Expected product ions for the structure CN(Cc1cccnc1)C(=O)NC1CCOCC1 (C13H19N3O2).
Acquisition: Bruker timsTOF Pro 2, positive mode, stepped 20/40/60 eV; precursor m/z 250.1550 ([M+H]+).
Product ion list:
+++ [over 30%]: [92.050 [C6H6N+],250.156 [C13H20N3O2+]]
++ [5 to 30%]: [80.050 [C5H6N+],94.066 [C6H8N+],108.069 [C6H8N2+],123.092 [C7H11N2+],149.071 [C8H9N2O+],166.098 [C8H12N3O+]]
+ [up to 5%]: [65.039 [C5H5+],107.061 [C6H7N2+],121.077 [C7H9N2+],193.134]
